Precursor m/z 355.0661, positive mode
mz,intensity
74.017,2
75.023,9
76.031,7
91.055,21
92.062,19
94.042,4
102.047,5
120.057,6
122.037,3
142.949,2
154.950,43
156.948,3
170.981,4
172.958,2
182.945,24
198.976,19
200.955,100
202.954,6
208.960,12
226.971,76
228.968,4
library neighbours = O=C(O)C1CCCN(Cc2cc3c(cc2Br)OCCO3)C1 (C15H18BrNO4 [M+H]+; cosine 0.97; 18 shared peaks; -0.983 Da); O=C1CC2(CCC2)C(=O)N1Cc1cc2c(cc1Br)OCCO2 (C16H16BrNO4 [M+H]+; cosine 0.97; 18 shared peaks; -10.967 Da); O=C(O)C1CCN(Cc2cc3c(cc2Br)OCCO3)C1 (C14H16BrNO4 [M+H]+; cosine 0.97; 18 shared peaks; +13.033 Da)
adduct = [M+H]+
formula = C15H19BrN2O3
precursor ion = C15H20BrN2O3+
fragments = 226.971 C9H8BrO2+; 200.955 C7H6BrO2+; 154.950 C6H4Br+
smiles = CC1CC(=O)NCCN1Cc1cc2c(cc1Br)OCCO2
instrument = Bruker timsTOF Pro 2
collision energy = 60 eV
ccs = 170.8
